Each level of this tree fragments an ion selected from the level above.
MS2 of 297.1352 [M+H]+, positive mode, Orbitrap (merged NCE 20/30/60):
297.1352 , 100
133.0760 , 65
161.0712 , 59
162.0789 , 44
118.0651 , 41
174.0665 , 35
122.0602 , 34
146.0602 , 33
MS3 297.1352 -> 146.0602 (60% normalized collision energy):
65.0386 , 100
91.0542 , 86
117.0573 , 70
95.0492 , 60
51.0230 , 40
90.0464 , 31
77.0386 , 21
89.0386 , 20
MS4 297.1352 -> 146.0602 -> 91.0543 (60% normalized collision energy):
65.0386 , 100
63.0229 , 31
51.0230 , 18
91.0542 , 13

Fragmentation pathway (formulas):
C16H17N4O2+ -(C7H9N3O)-> C9H8NO+ -(C2HNO)-> C7H7+
Formula: C16H16N4O2
Smiles: Cc1cc(N=Nc2ccc3c(c2)CCC(=O)N3)c(N)cc1O
